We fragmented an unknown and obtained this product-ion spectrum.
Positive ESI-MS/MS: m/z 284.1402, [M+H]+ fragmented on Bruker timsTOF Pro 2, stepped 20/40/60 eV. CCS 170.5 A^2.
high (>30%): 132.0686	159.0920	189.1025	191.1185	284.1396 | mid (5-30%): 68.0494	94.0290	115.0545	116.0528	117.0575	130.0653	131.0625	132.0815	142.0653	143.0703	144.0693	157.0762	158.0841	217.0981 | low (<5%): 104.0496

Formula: C16H17N3O2
Smiles: COCCn1ccc2cc(NC(=O)c3ccc[nH]3)ccc21
